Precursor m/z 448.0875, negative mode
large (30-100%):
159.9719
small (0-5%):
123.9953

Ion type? [M+HCOO]-
Formula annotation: C17H23Cl2N3O2S
Identify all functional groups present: tertiary amine; urea; thioether; benzene ring; morpholine; aryl chloride
Can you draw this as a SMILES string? O=C(NCC1(N2CCOCC2)CCSCC1)Nc1ccc(Cl)c(Cl)c1
MS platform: Orbitrap ID-X
CE: 60% (normalized)
